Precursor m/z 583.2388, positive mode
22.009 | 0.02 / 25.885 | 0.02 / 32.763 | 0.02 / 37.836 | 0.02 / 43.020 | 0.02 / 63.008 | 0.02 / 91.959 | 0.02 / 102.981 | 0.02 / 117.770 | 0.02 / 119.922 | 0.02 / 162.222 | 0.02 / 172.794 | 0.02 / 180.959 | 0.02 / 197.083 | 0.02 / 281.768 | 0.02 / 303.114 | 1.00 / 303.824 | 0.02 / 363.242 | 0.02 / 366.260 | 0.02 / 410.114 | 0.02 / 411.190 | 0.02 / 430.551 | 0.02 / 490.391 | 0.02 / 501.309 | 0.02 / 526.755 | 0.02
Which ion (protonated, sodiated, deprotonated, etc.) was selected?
[2M+Na]+
Which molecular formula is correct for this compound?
C14H20N2O2S
Interpreted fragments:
303.114 C14H20N2NaO2S+
Inferred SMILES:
Cc1nc(CC(=O)N2CCC3(CCOCC3)C2)cs1
What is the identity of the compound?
2-(2-methyl-1,3-thiazol-4-yl)-1-{8-oxa-2-azaspiro[4.5]decan-2-yl}ethan-1-one
Which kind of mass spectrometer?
Bruker timsTOF Pro 2
CE:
20/40/60 eV combined
Collision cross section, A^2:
248.1
